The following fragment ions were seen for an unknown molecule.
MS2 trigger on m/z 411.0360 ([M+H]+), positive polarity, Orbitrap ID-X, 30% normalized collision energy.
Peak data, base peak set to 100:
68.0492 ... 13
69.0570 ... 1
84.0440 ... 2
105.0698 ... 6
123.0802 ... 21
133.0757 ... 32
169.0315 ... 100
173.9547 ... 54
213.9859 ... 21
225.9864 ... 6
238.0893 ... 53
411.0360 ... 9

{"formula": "C17H19BrN2O3S", "smiles": "Cc1ccc(S(=O)(=O)N2CCC(Oc3ncccc3Br)C2)cc1C"}
